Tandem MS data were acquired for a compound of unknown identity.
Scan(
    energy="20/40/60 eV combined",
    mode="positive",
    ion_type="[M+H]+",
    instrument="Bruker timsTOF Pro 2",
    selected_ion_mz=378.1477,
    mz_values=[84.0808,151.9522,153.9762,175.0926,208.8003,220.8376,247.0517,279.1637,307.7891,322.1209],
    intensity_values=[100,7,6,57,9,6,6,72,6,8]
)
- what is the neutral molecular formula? C18H23N3O4S
- Assigned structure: CCS(=O)(=O)N1CCC(C(=O)NCc2cc(-c3ccccc3)no2)CC1
